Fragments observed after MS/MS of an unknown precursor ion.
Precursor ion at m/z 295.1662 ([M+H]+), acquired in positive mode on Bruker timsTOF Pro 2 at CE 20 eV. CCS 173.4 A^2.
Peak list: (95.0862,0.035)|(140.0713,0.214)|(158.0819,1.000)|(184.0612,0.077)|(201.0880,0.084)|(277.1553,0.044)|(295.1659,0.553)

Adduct [M+H]+ -> M = 295.1662 - 1.0073 = 294.1589 Da
For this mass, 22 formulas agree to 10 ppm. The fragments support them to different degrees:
C8H22N8O2S +1.0 ppm, 100%
C15H22N2O4 +3.3 ppm, 100%
C8H19FN8O3 +8.5 ppm, 94%
Tie-break: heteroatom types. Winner C15H22N2O4 (+3.3 ppm, RDBE 6); runner-up C8H22N8O2S needs more element kinds.
Taking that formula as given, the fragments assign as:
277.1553 C15H21N2O3+, loss of water (H2O)
201.0880 C8H13N2O4+, loss of C7H10
184.0612 C8H10NO4+, loss of C7H13N
158.0819 C7H12NO3+, loss of C8H11NO
140.0713 C7H10NO2+, loss of C8H13NO2
95.0862 C7H11+, loss of C8H12N2O4
Substructure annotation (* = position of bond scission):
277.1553 *C(=O)C12COCC1CN(C(=O)NC1CC3(CCC3)C1)C2
201.0880 *NC(=O)N1CC2COCC2(C(=O)O)C1
184.0612 *C(=O)N1CC2COCC2(C(=O)O)C1
158.0819 *N1CC2COCC2(C(=O)O)C1
Thus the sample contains rac-(3aR,6aR)-5-({spiro[3.3]heptan-2-yl}carbamoyl)-hexahydro-1H-furo[3,4-c]pyrrole-3a-carboxylic acid (C15H22N2O4), drawn as C1CC2(C1)CC(NC(=O)N1CC3COCC3(C(=O)O)C1)C2.
